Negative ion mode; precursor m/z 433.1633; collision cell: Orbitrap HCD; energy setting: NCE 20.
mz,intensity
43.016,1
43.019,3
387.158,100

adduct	[M+HCOO]-
candidate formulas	C21H20N6O2 (+0.8 ppm), C17H25FN2O7 (+1.3 ppm), C20H24F4O3 (-2.7 ppm); 54 CHNOPSFCl formulas within 5 ppm
formula	C21H20N6O2
fragments	387.158 C21H19N6O2-
smiles	O=C(Nc1ccc2nc(N3CCOCC3)[nH]c2c1)c1cn[nH]c1-c1ccccc1
name	N-[2-(morpholin-4-yl)-1H-1,3-benzodiazol-5-yl]-3-phenyl-1H-pyrazole-4-carboxamide
